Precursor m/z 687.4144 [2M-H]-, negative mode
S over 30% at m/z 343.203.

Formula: C20H28N2O3
Fragments: 343.203 C20H27N2O3-
Instrument: Bruker timsTOF Pro 2
Collision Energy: 20 eV
Ccs: 255.1
